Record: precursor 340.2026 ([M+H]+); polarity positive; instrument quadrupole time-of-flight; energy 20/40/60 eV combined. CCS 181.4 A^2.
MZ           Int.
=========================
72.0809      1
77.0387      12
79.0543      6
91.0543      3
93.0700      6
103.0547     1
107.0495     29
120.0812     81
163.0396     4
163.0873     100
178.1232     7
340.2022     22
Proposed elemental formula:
C20H25N3O2
Substructure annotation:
urea, benzene ring, pyridine
Write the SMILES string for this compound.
C1N(C(=O)NCc2ccc(C)c(C)n2)Cc2ccccc2OC1(C)C
